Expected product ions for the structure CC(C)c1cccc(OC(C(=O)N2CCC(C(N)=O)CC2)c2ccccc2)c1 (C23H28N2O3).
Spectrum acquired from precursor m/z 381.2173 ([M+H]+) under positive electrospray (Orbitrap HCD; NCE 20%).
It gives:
MAJOR, over 30%: [217.1333 [C13H17N2O+]]
MODERATE, 5 to 30%: [127.0862 [C6H11N2O+]	129.1019 [C6H13N2O+]	245.1284 [C14H17N2O2+]]
